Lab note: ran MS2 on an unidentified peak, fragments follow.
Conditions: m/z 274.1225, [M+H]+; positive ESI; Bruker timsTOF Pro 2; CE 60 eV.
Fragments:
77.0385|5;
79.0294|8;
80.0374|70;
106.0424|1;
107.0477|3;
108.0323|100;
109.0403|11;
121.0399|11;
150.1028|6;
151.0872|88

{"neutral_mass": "273.1147", "precursor_ion": "C11H20N3O3S+", "fragments": "151.0872 C8H11N2O+, 150.1028 C8H12N3+, 121.0399 C6H5N2O+, 109.0403 C5H5N2O+, 108.0323 C5H4N2O+, 80.0374 C4H4N2+, 79.0294 C4H3N2+", "formula": "C11H19N3O3S", "rdbe": "4", "groups": "amide; pyrazole", "smiles": "CC(C)Cc1cc(C(=O)NCCS(C)(=O)=O)[nH]n1"}
